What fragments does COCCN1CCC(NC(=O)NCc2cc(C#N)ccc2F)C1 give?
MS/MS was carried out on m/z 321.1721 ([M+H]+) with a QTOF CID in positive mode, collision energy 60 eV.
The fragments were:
68.0496 14 C4H6N+
69.0451 8 C3H5N2+
70.0655 36 C4H8N+
80.0496 6 C5H6N+
81.0572 8
82.0651 5 C5H8N+
83.0603 7 C4H7N2+
84.0812 7 C5H10N+
88.0755 5 C4H10NO+
94.0654 16 C6H8N+
96.0812 78 C6H10N+
107.0292 31 C7H4F+
111.0555 15 C5H7N2O+
128.1075 32 C7H14NO+
134.0405 100 C8H5FN+
139.0869 47 C7H11N2O+
Ion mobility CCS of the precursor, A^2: 174.4
